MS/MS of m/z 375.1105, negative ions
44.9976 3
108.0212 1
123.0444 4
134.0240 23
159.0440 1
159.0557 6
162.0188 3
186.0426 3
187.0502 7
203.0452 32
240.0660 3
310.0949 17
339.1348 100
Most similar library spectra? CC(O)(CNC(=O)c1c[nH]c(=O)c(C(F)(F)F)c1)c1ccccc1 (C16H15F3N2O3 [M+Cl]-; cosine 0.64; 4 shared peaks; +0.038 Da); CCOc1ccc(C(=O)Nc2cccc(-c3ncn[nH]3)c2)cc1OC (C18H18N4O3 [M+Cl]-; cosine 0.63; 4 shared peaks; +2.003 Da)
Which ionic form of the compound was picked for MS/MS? [M+Cl]-
Formula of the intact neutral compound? C19H20N2O4
Identify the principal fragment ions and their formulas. 339.1348 C19H19N2O4-; 310.0949 C17H14N2O4-; 203.0452 C10H7N2O3-
Losses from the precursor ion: ClH (hydrogen chloride) to 339.1348
Translate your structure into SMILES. CCOc1ccc(-c2n[nH]c(C)c2Oc2cccc(OC)c2)c(O)c1
MS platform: Orbitrap ID-X
CE: merged NCE 15/20/60
